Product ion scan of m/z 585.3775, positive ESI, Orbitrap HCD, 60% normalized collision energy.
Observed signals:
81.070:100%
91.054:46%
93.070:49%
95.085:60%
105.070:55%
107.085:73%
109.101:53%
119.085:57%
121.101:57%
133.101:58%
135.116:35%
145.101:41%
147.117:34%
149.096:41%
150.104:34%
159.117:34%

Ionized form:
[M+H-2H2O]+
The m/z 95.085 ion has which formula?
C7H11+
Proposed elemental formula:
C35H56O9
Molecular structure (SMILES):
C=C(C)C(O)CCC(C)(O)C1(O)CCC2(C)C1C(OC(C)=O)CC1C3(C)CCC(OC(=O)CC(=O)O)C(C)(C)C3CCC12C
Reported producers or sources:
Betula pendula
